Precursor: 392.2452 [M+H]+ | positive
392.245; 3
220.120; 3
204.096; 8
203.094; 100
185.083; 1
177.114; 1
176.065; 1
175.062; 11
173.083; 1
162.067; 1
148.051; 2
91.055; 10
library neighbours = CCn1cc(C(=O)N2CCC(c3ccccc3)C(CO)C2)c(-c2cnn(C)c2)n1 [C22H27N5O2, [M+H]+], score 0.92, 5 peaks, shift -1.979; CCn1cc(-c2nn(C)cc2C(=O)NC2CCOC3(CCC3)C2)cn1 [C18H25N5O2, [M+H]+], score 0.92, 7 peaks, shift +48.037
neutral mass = 391.2372
formula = C23H29N5O
smiles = c1(C(=O)NCC2(Cc3ccccc3)CCCC2)cn(C)nc1-c1cnn(CC)c1
instrument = Bruker timsTOF Pro 2
collision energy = 40 eV
ccs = 203.1
